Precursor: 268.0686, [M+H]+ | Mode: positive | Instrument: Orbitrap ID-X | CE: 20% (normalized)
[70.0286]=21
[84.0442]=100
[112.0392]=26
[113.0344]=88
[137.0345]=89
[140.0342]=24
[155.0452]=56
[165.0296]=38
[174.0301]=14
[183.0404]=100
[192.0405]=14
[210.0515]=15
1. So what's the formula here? C9H9N5O5
2. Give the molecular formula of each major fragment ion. 183.0404 C7H7N2O4+, 137.0345 C6H5N2O2+, 113.0344 C4H5N2O2+
3. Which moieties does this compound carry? alcohol, pyrimidine
4. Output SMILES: [N-]=[N+]=NC1(CO)OC2C(Oc3nc(=O)ccn32)C1O
